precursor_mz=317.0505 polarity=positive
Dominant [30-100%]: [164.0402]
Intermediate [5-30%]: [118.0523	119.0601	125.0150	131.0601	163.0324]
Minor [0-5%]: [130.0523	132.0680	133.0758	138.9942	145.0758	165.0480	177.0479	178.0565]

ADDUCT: [M+H]+
CANDIDATE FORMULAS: C9H12F3N2O5P (-1.2 ppm), C16H13ClN2OS (-1.5 ppm), C13H11ClF2N2O3 (+1.9 ppm), C13H16O5S2 (-2.2 ppm), C13H13FO6S (+4.9 ppm); 39 CHNOPSFCl formulas within 5 ppm
FORMULA: C16H13ClN2OS
FRAGMENTS: 164.0402 C8H8N2S+; 131.0601 C8H7N2+; 125.0150 C7H6Cl+
RDBE: 11
SMILES: Cn1c(SCC(=O)c2ccc(Cl)cc2)nc2ccccc21
INSTRUMENT: Orbitrap ID-X
COLLISION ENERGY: NCE 60
